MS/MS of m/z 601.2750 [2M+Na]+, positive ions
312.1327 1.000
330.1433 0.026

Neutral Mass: 289.1426
Formula: C15H19N3O3
Fragments: 312.1327 C15H19N3NaO3+
Instrument: Bruker timsTOF Pro 2
Collision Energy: 40 eV
Ccs: 244.2
